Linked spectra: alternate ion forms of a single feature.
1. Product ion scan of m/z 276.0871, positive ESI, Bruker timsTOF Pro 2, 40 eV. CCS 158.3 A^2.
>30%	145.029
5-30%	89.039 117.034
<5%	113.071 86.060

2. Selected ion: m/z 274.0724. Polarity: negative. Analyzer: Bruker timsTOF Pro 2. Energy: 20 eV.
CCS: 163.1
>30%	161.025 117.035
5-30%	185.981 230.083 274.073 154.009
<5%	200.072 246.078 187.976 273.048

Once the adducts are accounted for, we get 275.0798 from 276.0871 as [M+H]+, 275.0797 from 274.0724 as [M-H]-.
Which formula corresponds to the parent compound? C14H13NO5. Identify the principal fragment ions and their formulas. from the [M-H]- precursor, 246.078 C13H12NO4-; 230.083 C13H12NO3-; 200.072 C12H10NO2-; 117.035 C8H5O-. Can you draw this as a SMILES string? O=C(O)C1COCCN1C(=O)c1coc2ccccc12.
